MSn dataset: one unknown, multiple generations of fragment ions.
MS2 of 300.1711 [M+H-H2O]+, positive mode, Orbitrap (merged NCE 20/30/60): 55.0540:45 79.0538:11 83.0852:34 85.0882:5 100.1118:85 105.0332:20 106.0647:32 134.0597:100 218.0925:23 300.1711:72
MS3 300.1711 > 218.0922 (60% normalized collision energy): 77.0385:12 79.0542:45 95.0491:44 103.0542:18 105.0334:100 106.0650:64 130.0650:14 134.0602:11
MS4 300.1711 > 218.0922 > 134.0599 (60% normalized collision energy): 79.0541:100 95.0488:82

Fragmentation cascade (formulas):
C17H22N3O2+ -(C6H10)-> C11H12N3O2+
{"formula": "C17H23N3O3", "smiles": "Cc1noc(-c2ccccc2)c1NC(=O)NC(C)(C)C(C)(C)O", "name": "3-(3-hydroxy-2,3-dimethylbutan-2-yl)-1-(3-methyl-5-phenyl-1,2-oxazol-4-yl)urea"}
